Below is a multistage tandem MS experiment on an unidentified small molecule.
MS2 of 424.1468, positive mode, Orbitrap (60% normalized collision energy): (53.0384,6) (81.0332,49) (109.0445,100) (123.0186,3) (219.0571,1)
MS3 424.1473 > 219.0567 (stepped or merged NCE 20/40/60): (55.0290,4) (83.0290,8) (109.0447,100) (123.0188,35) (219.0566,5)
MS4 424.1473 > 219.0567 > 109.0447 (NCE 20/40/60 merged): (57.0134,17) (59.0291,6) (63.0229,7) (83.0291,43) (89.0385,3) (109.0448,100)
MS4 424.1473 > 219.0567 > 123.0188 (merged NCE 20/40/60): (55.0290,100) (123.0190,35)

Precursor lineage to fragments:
C23H20F2N3O3+ -(C12H12FNO)-> C11H8FN2O2+ -(C4H2N2O2)-> C7H6F+
Adduct: [M+H]+
Elemental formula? C23H19F2N3O3
Structure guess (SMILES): O=C(NCc1ccco1)c1cn(Cc2ccc(F)cc2)nc1OCc1ccc(F)cc1
